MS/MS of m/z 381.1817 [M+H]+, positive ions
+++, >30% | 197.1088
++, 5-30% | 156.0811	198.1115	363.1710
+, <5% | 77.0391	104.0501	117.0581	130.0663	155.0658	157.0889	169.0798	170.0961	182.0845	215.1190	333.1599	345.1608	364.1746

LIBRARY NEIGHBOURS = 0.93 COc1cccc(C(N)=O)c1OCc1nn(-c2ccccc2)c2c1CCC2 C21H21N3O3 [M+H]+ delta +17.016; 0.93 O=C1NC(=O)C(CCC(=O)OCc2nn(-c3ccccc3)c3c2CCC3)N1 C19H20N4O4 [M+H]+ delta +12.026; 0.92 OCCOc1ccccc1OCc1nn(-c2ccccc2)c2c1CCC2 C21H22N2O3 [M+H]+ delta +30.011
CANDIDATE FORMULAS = C22H24N2O4 (+2.1 ppm), C19H25F5O2 (-8.0 ppm), C10H21F5N8O2 (+9.6 ppm); 84 CHNOPSFCl formulas within 10 ppm
FORMULA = C22H24N2O4
NEUTRAL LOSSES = H2O (water) to 363.1710, H4O2 (two waters) to 345.1608
SMILES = COc1cc(CO)c(OCc2nn(-c3ccccc3)c3c2CCC3)c(CO)c1
NAME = [3-(hydroxymethyl)-5-methoxy-2-({1-phenyl-1H,4H,5H,6H-cyclopenta[c]pyrazol-3-yl}methoxy)phenyl]methanol
INSTRUMENT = Bruker timsTOF Pro 2
COLLISION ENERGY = 20/40/60 eV combined
CCS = 193.2
